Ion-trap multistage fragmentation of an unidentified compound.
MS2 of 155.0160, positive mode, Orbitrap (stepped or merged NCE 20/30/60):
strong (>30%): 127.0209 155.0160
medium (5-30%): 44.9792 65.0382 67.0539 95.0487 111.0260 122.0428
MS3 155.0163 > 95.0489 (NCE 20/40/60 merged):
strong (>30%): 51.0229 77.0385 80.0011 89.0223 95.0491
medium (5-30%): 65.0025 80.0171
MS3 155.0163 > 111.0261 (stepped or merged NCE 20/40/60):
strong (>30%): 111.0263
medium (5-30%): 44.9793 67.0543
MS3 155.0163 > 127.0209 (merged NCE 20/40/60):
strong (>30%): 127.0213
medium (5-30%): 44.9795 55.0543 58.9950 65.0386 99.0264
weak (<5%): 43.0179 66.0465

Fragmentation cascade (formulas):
C7H7O2S+ -(COS)-> C6H7O+
C7H7O2S+ -(CO2)-> C6H7S+
C7H7O2S+ -(CO)-> C6H7OS+
Adduct: [M+H-H2O]+
Formula: C7H8O3S
Smiles: COCc1ccc(C(=O)O)s1
